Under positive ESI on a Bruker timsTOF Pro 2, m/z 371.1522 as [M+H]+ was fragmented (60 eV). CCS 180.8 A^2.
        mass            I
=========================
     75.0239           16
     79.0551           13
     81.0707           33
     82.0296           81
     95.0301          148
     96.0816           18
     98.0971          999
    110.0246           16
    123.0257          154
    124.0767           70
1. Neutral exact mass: 370.1441
2. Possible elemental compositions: C14H23ClN8S (-1.5 ppm), C19H19FN4O3 (+2.2 ppm), C17H24FN2O4P (-2.3 ppm), C17H16F2N8 (-4.5 ppm); 87 CHNOPSFCl formulas within 10 ppm
3. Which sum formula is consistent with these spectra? C19H19FN4O3
4. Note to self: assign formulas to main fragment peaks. 98.0971 C6H12N+; 95.0301 C6H4F+; 81.0707 C6H9+
5. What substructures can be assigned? amide, benzene ring, aryl fluoride
6. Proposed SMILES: O=C(Cc1ccon1)N1CCCCCC1c1noc(-c2ccc(F)cc2)n1
